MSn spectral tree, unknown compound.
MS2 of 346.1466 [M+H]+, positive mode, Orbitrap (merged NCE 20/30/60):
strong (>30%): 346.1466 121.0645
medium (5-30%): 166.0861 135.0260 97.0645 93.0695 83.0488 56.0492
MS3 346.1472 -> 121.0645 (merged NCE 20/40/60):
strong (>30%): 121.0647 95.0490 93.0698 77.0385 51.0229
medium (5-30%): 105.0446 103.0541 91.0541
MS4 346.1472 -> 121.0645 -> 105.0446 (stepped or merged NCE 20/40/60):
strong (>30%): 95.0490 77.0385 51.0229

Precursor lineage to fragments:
C19H24NO3S+ -(C11H15NO2S)-> C8H9O+
1. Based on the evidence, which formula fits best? C19H23NO3S
2. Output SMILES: CC(Oc1ccccc1)C(=O)NCC1(c2cccs2)CCOCC1
